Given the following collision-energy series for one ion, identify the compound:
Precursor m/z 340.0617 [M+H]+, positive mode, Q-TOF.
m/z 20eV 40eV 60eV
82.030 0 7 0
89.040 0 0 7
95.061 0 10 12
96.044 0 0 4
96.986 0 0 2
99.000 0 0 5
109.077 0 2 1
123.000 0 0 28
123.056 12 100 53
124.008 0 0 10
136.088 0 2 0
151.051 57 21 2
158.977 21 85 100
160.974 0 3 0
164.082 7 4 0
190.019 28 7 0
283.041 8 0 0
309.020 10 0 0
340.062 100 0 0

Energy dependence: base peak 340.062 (C15H16Cl2N3O2+) at low CE -> 158.977 (C7H5Cl2+) at high CE.
- Annotate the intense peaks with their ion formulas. 190.019 C8H10Cl2N+, 158.977 C7H5Cl2+, 151.051 C7H7N2O2+, 124.008 C7H5Cl+, 123.056 C6H7N2O+, 123.000 C7H4Cl+, 95.061 C5H7N2+
- Top-ranked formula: C15H15Cl2N3O2
- SMILES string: Cc1nc(C(=O)N(C)Cc2cc(Cl)cc(Cl)c2)c(=O)[nH]c1C
